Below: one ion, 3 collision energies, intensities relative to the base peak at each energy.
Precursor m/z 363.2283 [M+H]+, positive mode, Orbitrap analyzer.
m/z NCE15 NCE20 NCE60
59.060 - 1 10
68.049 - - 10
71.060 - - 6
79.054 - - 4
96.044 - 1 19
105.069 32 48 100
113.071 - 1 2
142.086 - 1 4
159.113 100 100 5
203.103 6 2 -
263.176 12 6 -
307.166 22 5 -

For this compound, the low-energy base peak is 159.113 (C7H15N2O2+) and the high-energy base peak is 105.069 (C8H9+).
Formula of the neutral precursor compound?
C20H30N2O4
Proposed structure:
CCOC(=O)C1CN(C(=O)OC(C)(C)C)CC1NC(C)c1ccccc1
